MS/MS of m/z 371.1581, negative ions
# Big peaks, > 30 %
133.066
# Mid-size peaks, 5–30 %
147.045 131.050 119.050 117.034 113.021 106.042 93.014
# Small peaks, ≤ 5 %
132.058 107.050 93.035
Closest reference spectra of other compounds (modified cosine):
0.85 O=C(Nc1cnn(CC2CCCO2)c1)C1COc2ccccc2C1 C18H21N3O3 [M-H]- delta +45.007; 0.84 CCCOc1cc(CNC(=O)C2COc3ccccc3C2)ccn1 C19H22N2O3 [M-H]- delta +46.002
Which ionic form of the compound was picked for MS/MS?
[M-H]-
Provide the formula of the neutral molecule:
C21H22F2N2O2
Annotated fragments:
147.045 C9H7O2-; 133.066 C9H9O-; 119.050 C8H7O-; 113.021 C6H3F2-; 93.014 C6H2F-
Any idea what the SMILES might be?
CN1CCC(NC(=O)C2COc3ccccc3C2)C1c1ccc(F)c(F)c1
Instrument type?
Bruker timsTOF Pro 2
Energy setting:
60 eV
CCS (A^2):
191.0
